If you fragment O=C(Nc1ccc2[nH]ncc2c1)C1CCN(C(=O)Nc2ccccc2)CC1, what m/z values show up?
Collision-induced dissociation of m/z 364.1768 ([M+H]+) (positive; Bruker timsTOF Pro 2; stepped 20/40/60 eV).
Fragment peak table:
high, over 30%: 112.076 [C6H10NO+] 132.056 [C7H6N3+]. mid, 5 to 30%: 271.119 [C14H15N4O2+] 84.081 [C5H10N+] 228.113 [C13H14N3O+] 134.071 [C7H8N3+] 160.051 [C8H6N3O+]. low, up to 5%: 94.066 [C6H8N+] 105.045 [C6H5N2+] 364.177 [C20H22N5O2+].
CCS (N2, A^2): 191.1
